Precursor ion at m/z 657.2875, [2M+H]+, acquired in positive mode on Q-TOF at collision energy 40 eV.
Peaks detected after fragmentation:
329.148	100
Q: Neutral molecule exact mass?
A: 328.1399
Q: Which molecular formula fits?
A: C16H19F3N2O2
Q: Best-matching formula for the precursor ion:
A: C32H39F6N4O4+
Q: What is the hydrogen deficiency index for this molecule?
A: 7
